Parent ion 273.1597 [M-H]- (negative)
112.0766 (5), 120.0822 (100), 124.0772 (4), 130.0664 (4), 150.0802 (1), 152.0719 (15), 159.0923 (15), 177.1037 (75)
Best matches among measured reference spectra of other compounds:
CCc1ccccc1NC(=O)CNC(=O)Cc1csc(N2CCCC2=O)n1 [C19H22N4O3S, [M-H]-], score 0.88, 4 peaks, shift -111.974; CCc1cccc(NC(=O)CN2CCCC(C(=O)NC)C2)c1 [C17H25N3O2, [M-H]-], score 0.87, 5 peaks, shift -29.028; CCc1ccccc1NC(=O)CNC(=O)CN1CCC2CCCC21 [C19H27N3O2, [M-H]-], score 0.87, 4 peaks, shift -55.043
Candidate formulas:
C11H22F4N2O (+0.5 ppm), C9H19FN8O (+1.4 ppm), C16H22N2O2 (-4.2 ppm), C12H18N8 (+5.6 ppm), C9H22N8S (-6.7 ppm); 8 CHNOPSFCl formulas within 10 ppm
Assigned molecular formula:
C16H22N2O2
What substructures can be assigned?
amide; benzene ring
Structure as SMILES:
CCc1ccccc1NC(=O)CNC(=O)C1CCCC1
Library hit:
2-(cyclopentylformamido)-N-(2-ethylphenyl)acetamide
Instrument:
Bruker timsTOF Pro 2
CE:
40 eV
Collision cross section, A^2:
173.2
